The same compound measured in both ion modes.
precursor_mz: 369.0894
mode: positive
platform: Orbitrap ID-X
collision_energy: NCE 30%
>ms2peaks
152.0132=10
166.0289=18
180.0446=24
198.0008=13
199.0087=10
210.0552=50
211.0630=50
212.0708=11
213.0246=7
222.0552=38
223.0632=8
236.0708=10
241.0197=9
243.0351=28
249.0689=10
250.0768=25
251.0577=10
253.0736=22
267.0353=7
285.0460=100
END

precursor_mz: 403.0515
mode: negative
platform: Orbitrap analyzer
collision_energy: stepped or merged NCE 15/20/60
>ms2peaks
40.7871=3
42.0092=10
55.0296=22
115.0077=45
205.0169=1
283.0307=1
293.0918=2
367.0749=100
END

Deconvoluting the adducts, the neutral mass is 368.0821 from 369.0894 as [M+H]+, 368.0821 from 403.0515 as [M+Cl]-.
What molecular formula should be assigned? C14H17ClN6O2S. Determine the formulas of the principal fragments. from the [M+Cl]- precursor, 367.0749 C14H16ClN6O2S-; 115.0077 C2H3N4S-. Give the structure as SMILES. Cn1nnnc1SCC(=O)Nc1cc(Cl)ccc1N1CCOCC1.
